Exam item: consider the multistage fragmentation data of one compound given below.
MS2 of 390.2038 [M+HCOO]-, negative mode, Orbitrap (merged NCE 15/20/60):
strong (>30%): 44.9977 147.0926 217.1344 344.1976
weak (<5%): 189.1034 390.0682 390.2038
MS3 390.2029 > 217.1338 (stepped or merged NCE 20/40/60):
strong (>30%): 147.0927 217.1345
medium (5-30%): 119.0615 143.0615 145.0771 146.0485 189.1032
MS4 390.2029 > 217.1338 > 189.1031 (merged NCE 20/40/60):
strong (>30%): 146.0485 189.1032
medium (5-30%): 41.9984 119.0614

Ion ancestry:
C20H28N3O5- -(C7H11NO4)-> C13H17N2O- -(C2H4)-> C11H13N2O-
formula: C19H27N3O3
smiles: CC(C)C(=O)N1CCCc2ccc(NC(=O)NCC3CCCO3)cc21
